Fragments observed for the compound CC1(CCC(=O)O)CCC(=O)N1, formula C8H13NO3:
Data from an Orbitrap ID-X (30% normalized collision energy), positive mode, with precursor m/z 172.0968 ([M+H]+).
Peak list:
HIGH, 30-100%: [154.0861 [C8H12NO2+] / 137.0596 [C8H9O2+] / 127.0752 [C7H11O2+] / 126.0912 [C7H12NO+] / 109.0647 [C7H9O+] / 84.0807 [C5H10N+] / 81.0697 [C6H9+]]
MID, 5-30%: [172.0968 [C8H14NO3+] / 111.0803 [C7H11O+] / 93.0697 [C7H9+] / 83.0854 [C6H11+] / 55.0542 [C4H7+]]
